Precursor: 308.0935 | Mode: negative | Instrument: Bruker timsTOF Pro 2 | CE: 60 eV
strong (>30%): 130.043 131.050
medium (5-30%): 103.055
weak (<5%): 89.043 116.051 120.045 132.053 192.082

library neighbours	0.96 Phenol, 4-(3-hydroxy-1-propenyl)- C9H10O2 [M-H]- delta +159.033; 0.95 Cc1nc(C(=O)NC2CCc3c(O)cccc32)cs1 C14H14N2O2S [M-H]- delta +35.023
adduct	[M-H]-
formula	C18H15NO4
fragments	131.050 C9H7O-, 130.043 C9H6O-, 103.055 C8H7-
rdbe	12
groups	carboxylic acid, amide, benzene ring, furan
smiles	c1(C(=O)O)ccc(C(=O)NCCc2cc3ccccc3o2)cc1
name	4-{[2-(1-benzofuran-2-yl)ethyl]carbamoyl}benzoic acid
